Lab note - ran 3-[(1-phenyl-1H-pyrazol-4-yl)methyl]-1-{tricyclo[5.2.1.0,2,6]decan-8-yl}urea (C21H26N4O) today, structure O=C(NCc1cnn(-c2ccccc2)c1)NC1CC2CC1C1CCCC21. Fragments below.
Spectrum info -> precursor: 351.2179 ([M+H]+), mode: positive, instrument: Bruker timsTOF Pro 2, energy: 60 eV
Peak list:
Tall, over 30%:
128.050 [C9H6N+], 130.066 [C9H8N+], 145.076 [C9H9N2+], 157.076 [C10H9N2+]
Medium, 5 to 30%:
77.039 [C6H5+], 117.058 [C8H7N+], 118.065 [C8H8N+], 200.082 [C11H10N3O+]
